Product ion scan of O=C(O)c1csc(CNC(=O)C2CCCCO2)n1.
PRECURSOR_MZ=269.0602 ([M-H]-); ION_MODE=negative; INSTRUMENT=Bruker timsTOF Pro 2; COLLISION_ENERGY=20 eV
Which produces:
Abundant (over 30%):
113.017	225.070
Less abundant (5 to 30%):
184.043
Low abundance (up to 5%):
191.083
Collision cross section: 184.2
